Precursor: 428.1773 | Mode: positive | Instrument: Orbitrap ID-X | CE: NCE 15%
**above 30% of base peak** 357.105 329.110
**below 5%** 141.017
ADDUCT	[M+H]+
NEUTRAL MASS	427.1707
CANDIDATE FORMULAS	C19H22FN9S (-0.6 ppm), C23H23F2N3O3 (-1.7 ppm), C18H29N5O3S2 (-2.7 ppm); 75 CHNOPSFCl formulas within 5 ppm
FORMULA	C23H23F2N3O3
FRAGMENTS	357.105 C19H15F2N2O3+, 329.110 C18H15F2N2O2+
NAME	N-[2-(2,6-DIFLUOROBENZOYL)-3-(PYRROLIDINE-1-CARBONYL)-1,2,3,4-TETRAHYDROISOQUINOLIN-7-YL]ACETAMIDE
SMILES	CC(=O)Nc1ccc2c(c1)CN(C(=O)c1c(F)cccc1F)C(C(=O)N1CCCC1)C2
